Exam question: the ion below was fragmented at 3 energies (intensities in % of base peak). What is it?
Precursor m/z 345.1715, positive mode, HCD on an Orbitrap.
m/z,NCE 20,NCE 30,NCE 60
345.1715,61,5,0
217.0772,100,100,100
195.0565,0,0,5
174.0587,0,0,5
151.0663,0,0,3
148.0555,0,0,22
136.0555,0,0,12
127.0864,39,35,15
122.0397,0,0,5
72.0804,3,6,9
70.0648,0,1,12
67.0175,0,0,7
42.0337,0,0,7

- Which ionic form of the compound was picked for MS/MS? [M+H]+
- Formula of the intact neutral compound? C18H21FN4O2
- Please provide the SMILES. Cc1nn(-c2ccc(F)cc2)c(C)c1C(=O)N1CC(=O)N(C)C(C)C1
